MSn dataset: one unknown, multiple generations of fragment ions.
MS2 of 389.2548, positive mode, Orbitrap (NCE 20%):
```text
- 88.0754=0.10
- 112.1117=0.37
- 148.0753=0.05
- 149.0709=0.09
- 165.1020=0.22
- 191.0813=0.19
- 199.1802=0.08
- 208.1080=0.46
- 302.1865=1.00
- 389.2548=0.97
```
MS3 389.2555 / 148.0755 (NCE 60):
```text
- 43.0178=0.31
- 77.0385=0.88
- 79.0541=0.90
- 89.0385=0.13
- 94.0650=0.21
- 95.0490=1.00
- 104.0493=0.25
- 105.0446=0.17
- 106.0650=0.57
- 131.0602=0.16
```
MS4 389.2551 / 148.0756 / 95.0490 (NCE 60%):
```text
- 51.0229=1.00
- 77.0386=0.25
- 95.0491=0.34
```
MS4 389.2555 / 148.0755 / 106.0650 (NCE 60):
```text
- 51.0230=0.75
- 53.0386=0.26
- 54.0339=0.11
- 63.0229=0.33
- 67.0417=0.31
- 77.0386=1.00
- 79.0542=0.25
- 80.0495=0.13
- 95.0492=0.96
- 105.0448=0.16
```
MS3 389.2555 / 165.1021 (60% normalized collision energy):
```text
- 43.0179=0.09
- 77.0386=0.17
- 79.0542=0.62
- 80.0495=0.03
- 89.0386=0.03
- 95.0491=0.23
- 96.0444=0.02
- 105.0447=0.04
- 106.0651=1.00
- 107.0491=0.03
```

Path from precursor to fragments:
C21H33N4O3+, minus C12H23N3O2 gives C9H10NO+, minus C3H3N gives C6H7O+
C21H33N4O3+, minus C12H23N3O2 gives C9H10NO+, minus C2H2O gives C7H8N+
C21H33N4O3+, minus C12H20N2O2 gives C9H13N2O+
In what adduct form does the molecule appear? [M+H]+
Give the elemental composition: C21H32N4O3
Top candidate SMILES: CC(=O)Nc1cccc(CNC(=O)NCC2(N3CCOCC3)CCCCC2)c1
